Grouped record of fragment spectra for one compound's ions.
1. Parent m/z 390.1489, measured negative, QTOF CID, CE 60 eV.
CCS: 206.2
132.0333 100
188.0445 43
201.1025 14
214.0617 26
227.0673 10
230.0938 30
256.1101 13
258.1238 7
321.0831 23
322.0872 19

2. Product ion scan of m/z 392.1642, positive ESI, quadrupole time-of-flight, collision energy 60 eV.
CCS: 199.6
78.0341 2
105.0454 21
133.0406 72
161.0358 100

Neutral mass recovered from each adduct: 391.1562 from 390.1489 as [M-H]-, 391.1569 from 392.1642 as [M+H]+.
FORMULA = C19H25N3O4S
FRAGMENTS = from the [M-H]- precursor, 322.0872 C14H16N3O4S-; 230.0938 C12H12N3O2-; 214.0617 C11H8N3O2-; 201.1025 C12H13N2O-; 132.0333 C7H4N2O-
SMILES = CC1CN(C(=O)c2ccc3c(c2)[nH]c(=O)n3C2CCCC2)CCS(=O)(=O)C1
NAME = 4-(1-cyclopentyl-2-oxo-2,3-dihydro-1H-1,3-benzodiazole-5-carbonyl)-6-methyl-1lambda6,4-thiazepane-1,1-dione
